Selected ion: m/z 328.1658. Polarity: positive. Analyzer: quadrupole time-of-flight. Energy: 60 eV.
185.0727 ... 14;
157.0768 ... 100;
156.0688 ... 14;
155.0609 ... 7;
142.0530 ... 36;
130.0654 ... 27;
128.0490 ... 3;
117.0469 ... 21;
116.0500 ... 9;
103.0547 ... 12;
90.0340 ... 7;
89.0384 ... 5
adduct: [M+H]+
neutral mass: 327.1583
formula: C18H21N3O3
fragments: 185.0727 C11H9N2O+; 157.0768 C10H9N2+; 142.0530 C9H6N2+
rdbe: 10
smiles: COC(=O)C1CCN(C(=O)c2ccc3nc(C)c(C)nc3c2)CC1
